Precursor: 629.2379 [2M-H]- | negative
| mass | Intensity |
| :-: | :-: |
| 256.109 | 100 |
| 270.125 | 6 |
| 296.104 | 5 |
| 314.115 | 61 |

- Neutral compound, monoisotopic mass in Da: 315.1219
- Neutral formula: C16H17N3O4
- What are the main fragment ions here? 314.115 C16H16N3O4-, 296.104 C16H14N3O3-, 270.125 C15H16N3O2-, 256.109 C14H14N3O2-
- Structural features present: carboxylic acid; amide; benzene ring; pyrazole
- Please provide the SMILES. Cc1c(C2CC2)n[nH]c1NC(=O)c1cccc(OCC(=O)O)c1
- What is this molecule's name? 2-{3-[(3-cyclopropyl-4-methyl-1H-pyrazol-5-yl)carbamoyl]phenoxy}acetic acid
- Instrument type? Bruker timsTOF Pro 2
- Energy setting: 40 eV
- Collision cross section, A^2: 240.6
